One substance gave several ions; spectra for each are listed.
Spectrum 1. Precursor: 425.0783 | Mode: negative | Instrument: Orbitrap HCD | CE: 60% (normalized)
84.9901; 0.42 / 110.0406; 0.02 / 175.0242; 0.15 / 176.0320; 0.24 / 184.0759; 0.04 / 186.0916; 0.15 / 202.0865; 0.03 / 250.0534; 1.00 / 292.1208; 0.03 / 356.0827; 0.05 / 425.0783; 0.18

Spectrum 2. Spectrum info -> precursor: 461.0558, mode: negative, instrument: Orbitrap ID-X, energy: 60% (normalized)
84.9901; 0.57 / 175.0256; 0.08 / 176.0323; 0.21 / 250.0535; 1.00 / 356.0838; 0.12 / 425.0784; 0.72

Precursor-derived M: 426.0856 from 425.0783 as [M-H]-; 426.0864 from 461.0558 as [M+Cl]-.
{"formula": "C19H17F3N2O4S", "fragments": "from the [M-H]- precursor, 356.0827 C18H16N2O4S-; 250.0534 C12H12NO3S-; 186.0916 C12H12NO-; 184.0759 C12H10NO-; 84.9901 CF3O-", "smiles": "C1Cc2cc(S(=O)(=O)Nc3ccc(OC(F)(F)F)cc3)cc3c2N(CCC3)C1=O"}
